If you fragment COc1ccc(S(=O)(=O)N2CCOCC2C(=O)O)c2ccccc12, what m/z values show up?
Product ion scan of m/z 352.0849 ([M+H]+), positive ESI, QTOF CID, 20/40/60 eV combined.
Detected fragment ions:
**big peaks, > 30 %** 86.0611 [C4H8NO+] / 127.0542 [C10H7+] / 157.0645 [C11H9O+] / 173.0616
**mid-size peaks, 5–30 %** 109.0636 / 117.0742 / 173.0673 / 175.0758 / 221.0303 / 222.0363 / 228.1011
Collision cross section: 183.8
